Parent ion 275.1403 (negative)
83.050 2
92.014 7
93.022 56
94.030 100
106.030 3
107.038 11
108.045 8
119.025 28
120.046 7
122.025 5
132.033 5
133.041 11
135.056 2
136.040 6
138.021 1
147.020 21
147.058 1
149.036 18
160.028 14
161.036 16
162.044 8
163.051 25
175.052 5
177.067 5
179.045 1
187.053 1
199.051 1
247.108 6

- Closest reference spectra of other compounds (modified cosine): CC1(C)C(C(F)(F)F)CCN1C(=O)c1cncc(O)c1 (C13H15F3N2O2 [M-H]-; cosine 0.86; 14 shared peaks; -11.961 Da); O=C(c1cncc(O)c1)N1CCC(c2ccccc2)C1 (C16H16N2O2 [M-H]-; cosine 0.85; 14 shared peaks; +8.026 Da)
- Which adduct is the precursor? [M-H]-
- Possible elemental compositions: C15H20N2O3 (+0.7 ppm), C12H21FN2O4 (-3.5 ppm), C14H25ClO3 (-6.0 ppm), C15H23ClF2 (+7.0 ppm), C13H19F3N2O (+9.5 ppm); 14 CHNOPSFCl formulas within 10 ppm
- What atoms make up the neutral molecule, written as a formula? C15H20N2O3
- Number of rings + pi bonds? 7
- Which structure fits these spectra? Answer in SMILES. C(=O)(c1cncc(O)c1)N1CCOCC(C2CCC2)C1
- Which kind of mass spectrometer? Bruker timsTOF Pro 2
- Which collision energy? 60 eV
- Collision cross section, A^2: 168.4
